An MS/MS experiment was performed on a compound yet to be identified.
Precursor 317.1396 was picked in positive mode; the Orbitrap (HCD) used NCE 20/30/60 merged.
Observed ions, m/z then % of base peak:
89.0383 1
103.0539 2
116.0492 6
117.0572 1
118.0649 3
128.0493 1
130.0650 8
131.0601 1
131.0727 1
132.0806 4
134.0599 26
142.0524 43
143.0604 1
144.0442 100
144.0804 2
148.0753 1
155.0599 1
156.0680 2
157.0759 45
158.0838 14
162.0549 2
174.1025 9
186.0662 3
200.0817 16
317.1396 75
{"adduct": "[M+H]+", "fragments": "200.0817 C11H10N3O+; 174.1025 C10H12N3+; 158.0838 C10H10N2+; 157.0759 C10H9N2+; 144.0442 C9H6NO+; 142.0524 C9H6N2+; 130.0650 C9H8N+; 116.0492 C8H6N+", "formula": "C19H16N4O", "rdbe": "14", "smiles": "N(N=Cc1cn(C)c2ccccc12)C(=O)c1cccc2cc[nH]c12"}
